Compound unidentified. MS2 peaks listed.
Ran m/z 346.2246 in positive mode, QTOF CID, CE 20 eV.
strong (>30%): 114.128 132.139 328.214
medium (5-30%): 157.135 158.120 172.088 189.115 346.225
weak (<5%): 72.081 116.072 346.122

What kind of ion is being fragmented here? [M+H]+. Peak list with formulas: 328.214 C18H26N5O+, 189.115 C10H13N4+, 172.088 C10H10N3+, 158.120 C8H16NO2+, 157.135 C8H17N2O+, 132.139 C7H18NO+, 114.128 C7H16N+. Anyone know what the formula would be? C18H27N5O2. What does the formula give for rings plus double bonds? 8. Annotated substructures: alcohol; urea; benzene ring. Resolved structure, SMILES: CC(NC(=O)N(CC(C)(C)O)C(C)C)c1cccc(-n2cncn2)c1.
